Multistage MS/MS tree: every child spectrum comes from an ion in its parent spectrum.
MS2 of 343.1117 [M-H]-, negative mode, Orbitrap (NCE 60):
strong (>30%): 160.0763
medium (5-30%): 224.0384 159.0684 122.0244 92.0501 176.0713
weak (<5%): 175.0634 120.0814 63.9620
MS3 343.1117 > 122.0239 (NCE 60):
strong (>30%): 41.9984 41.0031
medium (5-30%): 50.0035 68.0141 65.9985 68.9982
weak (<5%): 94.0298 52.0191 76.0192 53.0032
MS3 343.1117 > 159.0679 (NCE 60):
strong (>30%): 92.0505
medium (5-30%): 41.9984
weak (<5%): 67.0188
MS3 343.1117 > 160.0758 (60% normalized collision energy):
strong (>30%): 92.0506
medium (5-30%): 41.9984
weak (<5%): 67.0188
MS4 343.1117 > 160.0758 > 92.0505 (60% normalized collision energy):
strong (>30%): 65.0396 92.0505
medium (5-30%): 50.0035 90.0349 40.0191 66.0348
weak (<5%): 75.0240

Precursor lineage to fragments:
C18H19N2O3S- -(C8H10NO2S)-> C10H9NO-
C18H19N2O3S- -(C8H9NO2S)-> C10H10NO- -(C4H4O)-> C6H6N-
Question: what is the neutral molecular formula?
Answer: C18H20N2O3S
Question: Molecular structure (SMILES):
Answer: Cc1cccc(C)c1NS(=O)(=O)c1ccc(NC(=O)C2CC2)cc1
Question: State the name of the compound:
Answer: N-[4-[(2,6-dimethylphenyl)sulfamoyl]phenyl]cyclopropanecarboxamide
